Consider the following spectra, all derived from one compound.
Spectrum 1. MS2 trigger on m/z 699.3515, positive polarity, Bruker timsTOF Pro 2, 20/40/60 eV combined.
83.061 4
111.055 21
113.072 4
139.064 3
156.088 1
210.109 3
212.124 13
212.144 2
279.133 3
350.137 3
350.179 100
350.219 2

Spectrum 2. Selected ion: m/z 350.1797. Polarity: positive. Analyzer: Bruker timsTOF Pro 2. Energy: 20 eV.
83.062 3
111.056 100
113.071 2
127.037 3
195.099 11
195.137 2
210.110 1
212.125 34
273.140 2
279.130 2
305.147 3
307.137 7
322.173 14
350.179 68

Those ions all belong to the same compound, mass 349.1721 from 699.3515 as [2M+H]+; 349.1724 from 350.1797 as [M+H]+.
formula	C17H21F2N5O
fragments	from the [M+H]+ precursor, 307.137 C15H17F2N4O+, 212.125 C12H16F2N+, 195.099 C12H13F2+
smiles	CC1(Cc2ccc(F)c(F)c2)CCCN1C(=O)c1cn(CCN)nn1
